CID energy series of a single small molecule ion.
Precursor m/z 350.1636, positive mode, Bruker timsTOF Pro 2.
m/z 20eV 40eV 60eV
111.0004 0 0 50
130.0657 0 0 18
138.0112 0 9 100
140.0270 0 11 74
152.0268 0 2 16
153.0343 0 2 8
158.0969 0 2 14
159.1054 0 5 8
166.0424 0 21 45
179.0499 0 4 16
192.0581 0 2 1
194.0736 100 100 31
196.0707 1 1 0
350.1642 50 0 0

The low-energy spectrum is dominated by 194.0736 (C11H13ClN+), the high-energy spectrum by 138.0112 (C7H5ClN+).
{"adduct": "[M+H]+", "fragments": "194.0736 C11H13ClN+, 166.0424 C9H9ClN+, 158.0969 C11H12N+, 152.0268 C8H7ClN+, 140.0270 C7H7ClN+, 138.0112 C7H5ClN+, 130.0657 C9H8N+, 111.0004 C6H4Cl+", "formula": "C18H24ClN3O2", "smiles": "CN(CCN1C(=O)CCC1=O)C1CCN(c2ccc(Cl)cc2)CC1"}
